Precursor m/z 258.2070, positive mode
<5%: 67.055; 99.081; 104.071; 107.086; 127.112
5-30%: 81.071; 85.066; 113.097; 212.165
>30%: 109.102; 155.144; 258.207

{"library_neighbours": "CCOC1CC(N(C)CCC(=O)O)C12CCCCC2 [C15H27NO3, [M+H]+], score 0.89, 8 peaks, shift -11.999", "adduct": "[M+H]+", "candidate_formulas": "C14H27NO3 (+2.4 ppm), C12H24FN5 (-7.2 ppm)", "formula": "C14H27NO3", "fragments": "212.165 C12H22NO2+; 155.144 C10H19O+; 113.097 C7H13O+; 109.102 C8H13+; 85.066 C5H9O+", "groups": "carboxylic acid, tertiary amine", "smiles": "C1(OCC)CC(N(C)CCC(=O)O)C1(CC)CC", "instrument": "Bruker timsTOF Pro 2", "collision_energy": "20 eV", "ccs": "160.5"}
